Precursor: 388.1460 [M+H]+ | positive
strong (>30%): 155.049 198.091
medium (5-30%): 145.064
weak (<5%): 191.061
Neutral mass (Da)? 387.1383. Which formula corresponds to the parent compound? C23H18FN3O2. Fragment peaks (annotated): 198.091 C13H12NO+; 155.049 C11H7O+. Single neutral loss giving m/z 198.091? C10H7FN2O. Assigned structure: O(CCNC(=O)c1ccc2ccccc2c1)c1ccc(-c2ccc(F)cc2)nn1. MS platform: Orbitrap ID-X. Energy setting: NCE 60%.
